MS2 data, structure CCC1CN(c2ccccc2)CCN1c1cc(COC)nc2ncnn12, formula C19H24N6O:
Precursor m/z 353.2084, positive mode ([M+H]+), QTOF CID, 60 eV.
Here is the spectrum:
(175.086, 82%)
(145.088, 51%) [C10H11N+]
(144.082, 100%) [C10H10N+]
(121.052, 51%) [C5H5N4+]
(120.081, 52%) [C8H10N+]
(118.066, 37%) [C8H8N+]
(104.050, 56%) [C7H6N+]
(77.039, 39%) [C6H5+]
